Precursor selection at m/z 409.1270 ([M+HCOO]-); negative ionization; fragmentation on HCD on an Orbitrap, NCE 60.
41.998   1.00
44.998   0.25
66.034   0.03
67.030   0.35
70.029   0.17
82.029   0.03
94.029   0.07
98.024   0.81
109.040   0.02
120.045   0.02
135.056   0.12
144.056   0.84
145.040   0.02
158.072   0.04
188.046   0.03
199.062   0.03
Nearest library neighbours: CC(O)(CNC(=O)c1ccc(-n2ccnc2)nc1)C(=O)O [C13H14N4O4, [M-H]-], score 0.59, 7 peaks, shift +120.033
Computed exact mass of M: 364.1284
What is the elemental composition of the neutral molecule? C18H16N6O3
Elemental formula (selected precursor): C19H17N6O5-
Putative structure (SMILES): O=C(CCc1nc(-c2ccco2)no1)NCc1ccnc(-n2ccnc2)c1
